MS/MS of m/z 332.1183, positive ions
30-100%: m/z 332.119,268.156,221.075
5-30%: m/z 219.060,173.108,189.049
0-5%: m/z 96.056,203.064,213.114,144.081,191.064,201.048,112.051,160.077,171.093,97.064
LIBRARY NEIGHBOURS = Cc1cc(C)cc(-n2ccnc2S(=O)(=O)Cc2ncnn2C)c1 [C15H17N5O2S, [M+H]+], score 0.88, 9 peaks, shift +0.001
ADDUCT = [M+H]+
CANDIDATE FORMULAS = C15H17N5O2S (+2.2 ppm), C10H18ClN9S (+4.8 ppm), C12H19Cl2N7 (+9.4 ppm); 60 CHNOPSFCl formulas within 10 ppm
FORMULA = C15H17N5O2S
FRAGMENTS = 221.075 C11H13N2OS+, 219.060 C11H11N2OS+, 189.049 C10H9N2S+, 173.108 C11H13N2+, 96.056 C4H6N3+
SMILES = Cc1cccc(-n2ccnc2S(=O)(=O)Cc2ncnn2C)c1C
INSTRUMENT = Bruker timsTOF Pro 2
COLLISION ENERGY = 20 eV
CCS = 172.8
